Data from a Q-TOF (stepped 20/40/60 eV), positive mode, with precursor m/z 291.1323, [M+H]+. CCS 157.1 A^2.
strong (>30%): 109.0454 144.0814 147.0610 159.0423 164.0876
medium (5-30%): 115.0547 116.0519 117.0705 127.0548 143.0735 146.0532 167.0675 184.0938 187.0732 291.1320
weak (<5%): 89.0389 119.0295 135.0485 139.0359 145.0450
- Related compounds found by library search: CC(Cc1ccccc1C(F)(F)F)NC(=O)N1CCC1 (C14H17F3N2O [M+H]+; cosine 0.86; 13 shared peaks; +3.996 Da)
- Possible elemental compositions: C13H17F3N2O2 (+2.8 ppm), C12H22ClF3O2 (-3.5 ppm), C7H20ClFN6O3 (-6.6 ppm); 27 CHNOPSFCl formulas within 10 ppm
- Formula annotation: C13H17F3N2O2
- Interpreted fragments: 184.0938 C10H12F2N+; 164.0876 C10H11FN+; 159.0423 C8H6F3+; 147.0610 C10H8F+; 109.0454 C7H6F+
- What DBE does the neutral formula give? 5
- Which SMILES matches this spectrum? CC(Cc1ccccc1C(F)(F)F)NC(=O)NCCO
